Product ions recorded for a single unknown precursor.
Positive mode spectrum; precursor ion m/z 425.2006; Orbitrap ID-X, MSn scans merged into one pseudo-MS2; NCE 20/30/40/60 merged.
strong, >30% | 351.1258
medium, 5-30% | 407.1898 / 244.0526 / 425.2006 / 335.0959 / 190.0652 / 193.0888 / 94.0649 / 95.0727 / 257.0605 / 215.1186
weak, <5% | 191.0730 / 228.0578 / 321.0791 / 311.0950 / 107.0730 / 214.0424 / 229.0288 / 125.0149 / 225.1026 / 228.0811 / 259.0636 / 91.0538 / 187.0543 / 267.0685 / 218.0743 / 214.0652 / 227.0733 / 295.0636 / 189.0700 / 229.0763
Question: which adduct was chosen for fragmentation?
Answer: [M+H]+
Question: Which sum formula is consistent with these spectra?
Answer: C25H29ClN2O2
Question: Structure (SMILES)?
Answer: COc1ccccc1-n1nc(C2CC(C)(C)OC(C)(C)C2)cc1-c1ccc(Cl)cc1
Question: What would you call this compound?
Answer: Cav 2.2 blocker 1
